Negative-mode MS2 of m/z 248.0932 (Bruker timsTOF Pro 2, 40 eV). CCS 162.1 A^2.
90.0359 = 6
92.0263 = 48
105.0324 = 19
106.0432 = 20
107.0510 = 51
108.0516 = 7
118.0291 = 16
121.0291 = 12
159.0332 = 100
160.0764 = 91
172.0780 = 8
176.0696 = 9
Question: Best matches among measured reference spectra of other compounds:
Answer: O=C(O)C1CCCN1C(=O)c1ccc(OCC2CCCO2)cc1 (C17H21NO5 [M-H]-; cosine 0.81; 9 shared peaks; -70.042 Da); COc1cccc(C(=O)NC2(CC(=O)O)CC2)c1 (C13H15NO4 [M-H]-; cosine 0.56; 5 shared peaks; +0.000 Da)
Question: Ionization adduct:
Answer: [M-H]-
Question: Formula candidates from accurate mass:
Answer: C13H15NO4 (+1.5 ppm), C8H16ClN5O2 (+4.9 ppm), C11H12FN5O (-8.5 ppm); 10 CHNOPSFCl formulas within 10 ppm
Question: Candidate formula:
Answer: C13H15NO4
Question: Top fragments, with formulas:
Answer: 160.0764 C10H10NO-; 159.0332 C9H5NO2-; 107.0510 C7H7O-
Question: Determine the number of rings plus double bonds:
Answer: 7
Question: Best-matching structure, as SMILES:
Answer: N1(C(=O)c2ccc(OC)cc2)CCCC1C(=O)O
